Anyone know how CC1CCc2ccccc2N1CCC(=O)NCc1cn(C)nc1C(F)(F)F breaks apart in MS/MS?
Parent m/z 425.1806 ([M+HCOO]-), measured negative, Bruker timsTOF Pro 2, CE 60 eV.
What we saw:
LARGE (30-100%)	130.0656, 146.0975, 149.0333
MEDIUM (5-30%)	142.0662, 144.0818, 178.0602
SMALL (0-5%)	128.0500, 232.0711
Ion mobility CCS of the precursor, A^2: 199.8
